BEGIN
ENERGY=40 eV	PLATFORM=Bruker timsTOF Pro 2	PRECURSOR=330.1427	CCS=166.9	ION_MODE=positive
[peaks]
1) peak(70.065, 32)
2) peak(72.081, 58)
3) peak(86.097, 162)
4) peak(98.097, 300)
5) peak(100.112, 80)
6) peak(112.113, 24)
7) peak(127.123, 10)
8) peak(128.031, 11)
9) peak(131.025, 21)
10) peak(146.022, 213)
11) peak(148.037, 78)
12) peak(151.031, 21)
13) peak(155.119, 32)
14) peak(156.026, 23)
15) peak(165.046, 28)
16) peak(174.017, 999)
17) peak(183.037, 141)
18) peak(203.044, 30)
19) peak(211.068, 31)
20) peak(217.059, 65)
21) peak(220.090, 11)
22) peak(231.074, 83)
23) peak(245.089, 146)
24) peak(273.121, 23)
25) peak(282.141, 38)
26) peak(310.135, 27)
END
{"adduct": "[M+H]+", "formula": "C15H18F3N3O2", "groups": "amide, lactam, pyridine, trifluoromethyl", "smiles": "CCCN1CCCN(C(=O)c2ccncc2C(F)(F)F)CC1=O"}
